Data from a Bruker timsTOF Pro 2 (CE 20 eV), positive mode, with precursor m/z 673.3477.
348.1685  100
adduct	[2M+Na]+
neutral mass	325.1790
formula	C19H23N3O2
precursor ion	C38H46N6NaO4+
fragments	348.1685 C19H23N3NaO2+
